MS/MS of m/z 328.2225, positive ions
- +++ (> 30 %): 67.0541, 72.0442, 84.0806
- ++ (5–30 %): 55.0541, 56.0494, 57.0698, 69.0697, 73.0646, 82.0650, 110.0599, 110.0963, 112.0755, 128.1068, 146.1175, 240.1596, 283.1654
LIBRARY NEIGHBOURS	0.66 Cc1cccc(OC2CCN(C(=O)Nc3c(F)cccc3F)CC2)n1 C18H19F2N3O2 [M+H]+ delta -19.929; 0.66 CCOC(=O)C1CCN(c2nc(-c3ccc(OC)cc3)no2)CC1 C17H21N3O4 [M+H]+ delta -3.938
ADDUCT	[M+H]+
CANDIDATE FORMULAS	C10H30N7O3P (+1.4 ppm), C16H29N3O4 (-1.8 ppm), C16H32ClF2NO (+3.6 ppm), C15H32F2NO2P (+4.1 ppm); 9 CHNOPSFCl formulas within 5 ppm
FORMULA	C16H29N3O4
FRAGMENTS	240.1596 C13H22NO3+, 110.0599 C6H8NO+, 84.0806 C5H10N+, 72.0442 C3H6NO+, 67.0541 C5H7+
DIAGNOSTIC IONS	84.0806 = tetrahydropyridinium (piperidine type)
SMILES	CN(C)C(=O)N1CCC(C(=O)N2CC(CO)OC(C)(C)C2)CC1
INSTRUMENT	Orbitrap ID-X
COLLISION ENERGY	NCE 60%
